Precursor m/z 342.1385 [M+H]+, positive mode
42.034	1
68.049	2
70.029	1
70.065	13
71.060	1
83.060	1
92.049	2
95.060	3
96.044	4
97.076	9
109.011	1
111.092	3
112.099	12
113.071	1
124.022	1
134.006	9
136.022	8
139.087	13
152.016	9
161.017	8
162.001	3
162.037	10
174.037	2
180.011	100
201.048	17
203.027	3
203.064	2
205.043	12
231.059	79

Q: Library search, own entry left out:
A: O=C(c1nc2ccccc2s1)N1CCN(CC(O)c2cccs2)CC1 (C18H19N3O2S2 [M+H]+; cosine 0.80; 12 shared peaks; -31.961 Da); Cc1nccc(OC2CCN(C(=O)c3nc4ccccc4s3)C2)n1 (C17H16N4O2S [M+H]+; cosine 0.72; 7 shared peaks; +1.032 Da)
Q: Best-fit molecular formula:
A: C17H19N5OS
Q: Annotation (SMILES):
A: n1cccn1CCN1CCN(C(=O)c2nc3ccccc3s2)CC1
Q: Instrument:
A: Orbitrap ID-X
Q: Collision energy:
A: 60% (normalized)
